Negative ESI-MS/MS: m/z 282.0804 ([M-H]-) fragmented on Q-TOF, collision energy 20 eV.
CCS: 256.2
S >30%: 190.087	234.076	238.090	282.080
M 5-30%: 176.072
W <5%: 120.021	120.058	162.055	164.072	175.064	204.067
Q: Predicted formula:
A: C13H17NO4S
Q: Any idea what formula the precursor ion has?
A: C13H16NO4S-
Q: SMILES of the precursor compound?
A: COc1ccc(C(=O)NC(CCSC)C(=O)O)cc1
